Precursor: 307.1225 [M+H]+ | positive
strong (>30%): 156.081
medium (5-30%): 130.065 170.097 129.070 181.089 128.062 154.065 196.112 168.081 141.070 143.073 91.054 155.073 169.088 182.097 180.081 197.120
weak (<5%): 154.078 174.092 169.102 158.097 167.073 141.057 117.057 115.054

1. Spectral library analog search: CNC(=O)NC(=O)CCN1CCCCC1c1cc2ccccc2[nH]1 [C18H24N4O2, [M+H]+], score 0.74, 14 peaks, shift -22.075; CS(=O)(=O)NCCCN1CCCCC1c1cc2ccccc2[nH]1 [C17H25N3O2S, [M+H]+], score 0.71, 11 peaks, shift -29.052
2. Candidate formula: C14H18N4O2S
3. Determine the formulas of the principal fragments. 129.070 C10H9+, 115.054 C9H7+, 91.054 C7H7+
4. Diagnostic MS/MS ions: 91.054 = benzyl/tropylium
5. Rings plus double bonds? 8
6. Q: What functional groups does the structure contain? sulfonamide, benzene ring
7. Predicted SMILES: NS(=O)(=O)CCc1cn(-c2cccc3c2CCCC3)nn1
8. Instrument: Orbitrap ID-X
9. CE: 60% (normalized)
